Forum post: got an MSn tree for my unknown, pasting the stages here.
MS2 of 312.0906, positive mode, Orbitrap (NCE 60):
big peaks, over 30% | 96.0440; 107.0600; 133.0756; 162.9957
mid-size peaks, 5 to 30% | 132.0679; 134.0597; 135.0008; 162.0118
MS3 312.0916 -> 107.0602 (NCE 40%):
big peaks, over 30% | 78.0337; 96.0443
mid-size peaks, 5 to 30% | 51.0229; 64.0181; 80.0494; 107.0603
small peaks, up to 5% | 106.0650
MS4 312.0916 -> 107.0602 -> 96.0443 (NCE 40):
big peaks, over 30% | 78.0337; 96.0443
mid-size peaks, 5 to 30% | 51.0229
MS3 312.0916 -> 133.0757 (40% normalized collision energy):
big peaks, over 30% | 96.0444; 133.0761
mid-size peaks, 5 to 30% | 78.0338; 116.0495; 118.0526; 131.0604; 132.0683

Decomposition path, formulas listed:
C15H14N5OS+ -(C9H7N3OS)-> C6H7N2+
C15H14N5OS+ -(C7H5N3OS)-> C8H9N2+
adduct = [M+H]+
formula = C15H13N5OS
smiles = O=C(NC1CN(c2ccccn2)C1)c1ccc2nsnc2c1
